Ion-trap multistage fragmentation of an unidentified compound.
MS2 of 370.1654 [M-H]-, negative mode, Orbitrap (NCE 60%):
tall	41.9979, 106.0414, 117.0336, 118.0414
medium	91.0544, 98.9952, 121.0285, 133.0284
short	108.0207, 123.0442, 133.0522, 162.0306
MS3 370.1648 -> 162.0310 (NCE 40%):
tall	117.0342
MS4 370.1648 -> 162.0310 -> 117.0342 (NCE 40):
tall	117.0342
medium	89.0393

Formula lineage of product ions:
C21H24NO5- -(C12H18NO2)-> C9H6O3- -(CHO2)-> C8H5O-
1. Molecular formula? C21H25NO5
2. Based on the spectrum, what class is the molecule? Organic acids and derivatives > Carboxylic acids and derivatives > Amino acids, peptides, and analogues
3. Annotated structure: CC(C)(C)OC(=O)NC(Cc1ccc(OCc2ccccc2)cc1)C(=O)O
4. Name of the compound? Boc-Tyr(Bzl)-OH
